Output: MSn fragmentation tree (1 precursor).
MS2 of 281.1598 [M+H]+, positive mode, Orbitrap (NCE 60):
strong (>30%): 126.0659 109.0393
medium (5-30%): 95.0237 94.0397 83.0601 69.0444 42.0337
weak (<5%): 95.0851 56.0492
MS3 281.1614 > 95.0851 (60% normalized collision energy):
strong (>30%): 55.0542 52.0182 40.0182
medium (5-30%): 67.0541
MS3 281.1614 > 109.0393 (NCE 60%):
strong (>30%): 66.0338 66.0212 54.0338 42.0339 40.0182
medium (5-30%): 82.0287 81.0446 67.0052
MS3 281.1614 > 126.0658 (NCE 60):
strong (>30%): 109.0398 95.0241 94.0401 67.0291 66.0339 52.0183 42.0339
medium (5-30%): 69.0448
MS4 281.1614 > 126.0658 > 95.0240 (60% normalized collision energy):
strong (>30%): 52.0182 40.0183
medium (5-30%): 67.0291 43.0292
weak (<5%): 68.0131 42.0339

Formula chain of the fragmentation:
C13H21N4O3+ -(C6H10N4O3)-> C7H11+
C13H21N4O3+ -(C8H16N2O2)-> C5H5N2O+
C13H21N4O3+ -(C8H13NO2)-> C5H8N3O+ -(CH5N)-> C4H3N2O+
State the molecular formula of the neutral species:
C13H20N4O3
Can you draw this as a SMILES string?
COc1nccc(NC(=O)NC2CCOC(C)(C)C2)n1
